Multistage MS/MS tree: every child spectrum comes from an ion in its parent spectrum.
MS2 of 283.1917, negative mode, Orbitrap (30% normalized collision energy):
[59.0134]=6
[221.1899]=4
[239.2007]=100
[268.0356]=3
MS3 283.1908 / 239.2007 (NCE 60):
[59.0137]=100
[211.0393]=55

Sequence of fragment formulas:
C16H27O4-, minus CO2 gives C15H27O2-
Which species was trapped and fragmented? [M-H]-
Top-ranked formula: C16H28O4
Structure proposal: CCCCCCC1OC23OC1CCC2CCC(O)C3O
